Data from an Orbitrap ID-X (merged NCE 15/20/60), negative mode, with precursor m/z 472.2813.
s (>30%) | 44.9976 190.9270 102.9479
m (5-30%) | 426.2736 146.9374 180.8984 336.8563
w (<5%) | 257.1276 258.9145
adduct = [M+HCOO]-
formula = C25H37N3O3
rdbe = 9
class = Carboxylic acids and derivatives
smiles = CC(C)C1CCC(C(=O)NC(Cc2ccccc2)C(=O)N2CCC(C(N)=O)CC2)CC1
